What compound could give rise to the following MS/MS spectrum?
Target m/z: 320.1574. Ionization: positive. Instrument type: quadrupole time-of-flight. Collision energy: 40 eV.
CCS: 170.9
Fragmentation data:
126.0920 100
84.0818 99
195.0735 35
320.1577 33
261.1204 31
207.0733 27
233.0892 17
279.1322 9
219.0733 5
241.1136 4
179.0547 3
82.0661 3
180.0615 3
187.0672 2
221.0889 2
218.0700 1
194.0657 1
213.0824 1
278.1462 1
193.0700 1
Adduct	[M+H]+
Formula	C17H19F2N3O
Groups	amide; aniline nitrogen; benzene ring; pyridine; piperidine; aryl fluoride
Name	N-[1-(7,8-difluoro-2-methylquinolin-4-yl)piperidin-3-yl]acetamide
Smiles	CC(=O)NC1CCCN(c2cc(C)nc3c(F)c(F)ccc23)C1
